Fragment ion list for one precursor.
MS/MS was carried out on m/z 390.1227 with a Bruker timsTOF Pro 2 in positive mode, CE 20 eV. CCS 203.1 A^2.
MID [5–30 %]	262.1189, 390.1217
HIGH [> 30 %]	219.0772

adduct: [M+H]+
formula: C19H20ClN3O4
smiles: CC(=O)Nc1cc(NC(C)=O)cc(C(=O)NCCOc2ccc(Cl)cc2)c1
name: N-[2-(4-chlorophenoxy)ethyl]-3,5-diacetamidobenzamide
